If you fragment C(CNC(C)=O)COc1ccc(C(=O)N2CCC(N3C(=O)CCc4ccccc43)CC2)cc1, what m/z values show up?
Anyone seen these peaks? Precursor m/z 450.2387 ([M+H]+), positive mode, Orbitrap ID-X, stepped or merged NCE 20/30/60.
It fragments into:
     peak_mz          int          Ion
--------------------------------------
      72.044            3      C3H6NO+
     100.075          100     C5H10NO+
     213.139            3    C14H17N2+
     220.097            7   C12H14NO3+
     450.239            7  C26H32N3O4+
